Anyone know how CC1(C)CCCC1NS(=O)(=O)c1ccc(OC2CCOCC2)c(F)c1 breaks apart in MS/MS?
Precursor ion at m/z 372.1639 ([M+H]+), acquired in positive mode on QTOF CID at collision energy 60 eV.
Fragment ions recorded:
69.0703 ... 6.4 [C5H9+]; 83.0295 ... 67.7 [C5H4F+]; 85.0653 ... 8.6 [C5H9O+]; 97.1014 ... 100.0 [C7H13+]
107.0133 ... 3.4; 111.0246 ... 92.2 [C6H4FO+]; 125.0406 ... 2.0 [C7H6FO+]; 127.0195 ... 29.8
139.0311 ... 26.3; 174.9860 ... 12.0 [C6H4FO3S+]
CCS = 193.2
